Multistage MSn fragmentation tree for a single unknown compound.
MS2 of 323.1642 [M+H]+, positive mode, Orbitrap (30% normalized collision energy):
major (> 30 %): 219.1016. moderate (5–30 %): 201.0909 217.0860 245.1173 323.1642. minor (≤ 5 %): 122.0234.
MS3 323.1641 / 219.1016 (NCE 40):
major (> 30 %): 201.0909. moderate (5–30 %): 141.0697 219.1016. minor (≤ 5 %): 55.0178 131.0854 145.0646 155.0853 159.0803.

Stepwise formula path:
C21H23O3+, minus C8H8 gives C13H15O3+
So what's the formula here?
C21H22O3
Putative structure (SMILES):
C1CC(=O)C2=C(C1)OC1=C(C(=O)CCC1)C2CCc1ccccc1
